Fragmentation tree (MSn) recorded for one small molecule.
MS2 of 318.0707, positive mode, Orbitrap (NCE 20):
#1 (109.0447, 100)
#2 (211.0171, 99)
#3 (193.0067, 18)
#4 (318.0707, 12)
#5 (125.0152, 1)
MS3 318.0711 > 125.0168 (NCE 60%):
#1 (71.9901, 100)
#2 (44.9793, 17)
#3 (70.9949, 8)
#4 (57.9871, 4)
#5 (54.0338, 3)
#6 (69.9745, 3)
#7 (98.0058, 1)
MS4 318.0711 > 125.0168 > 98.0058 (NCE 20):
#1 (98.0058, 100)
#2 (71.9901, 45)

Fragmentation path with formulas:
C15H13FN3O2S+ -(C10H8FNO2)-> C5H5N2S+ -(CHN)-> C4H4NS+
Question: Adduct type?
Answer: [M+H]+
Question: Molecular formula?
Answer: C15H12FN3O2S
Question: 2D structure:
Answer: Cc1cn2c(=O)c(C(=O)NCc3ccc(F)cc3)cnc2s1
